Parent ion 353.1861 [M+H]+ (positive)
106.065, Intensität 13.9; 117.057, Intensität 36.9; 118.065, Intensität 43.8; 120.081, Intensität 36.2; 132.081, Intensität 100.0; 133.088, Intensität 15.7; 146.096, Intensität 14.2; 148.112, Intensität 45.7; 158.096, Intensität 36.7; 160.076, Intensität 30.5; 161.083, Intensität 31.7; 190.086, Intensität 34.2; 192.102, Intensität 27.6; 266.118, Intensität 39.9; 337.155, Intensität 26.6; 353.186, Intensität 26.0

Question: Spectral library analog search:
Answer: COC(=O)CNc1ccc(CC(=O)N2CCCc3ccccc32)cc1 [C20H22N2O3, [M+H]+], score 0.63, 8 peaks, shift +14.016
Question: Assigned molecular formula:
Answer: C21H24N2O3
Question: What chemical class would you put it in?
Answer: Aminoquinolines and derivatives
Question: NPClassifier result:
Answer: Alkaloids / Tryptophan alkaloids
Question: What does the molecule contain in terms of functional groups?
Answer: lactam, methoxy, tertiary amine, benzene ring, piperidine
Question: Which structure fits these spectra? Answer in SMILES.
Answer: COc1cc2c(cc1OC)N1C(=O)CC34C=CCN5CCC2C(CC3)C514
Question: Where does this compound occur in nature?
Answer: Schizozygia coffaeoides
Question: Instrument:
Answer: Orbitrap ID-X
Question: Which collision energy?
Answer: 60% (normalized)
